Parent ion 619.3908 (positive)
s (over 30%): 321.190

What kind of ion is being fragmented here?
[2M+Na]+
Which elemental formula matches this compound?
C14H26N4O3
Elemental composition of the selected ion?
C28H52N8NaO6+
Instrument:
Bruker timsTOF Pro 2
CE:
20 eV
CCS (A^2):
242.2
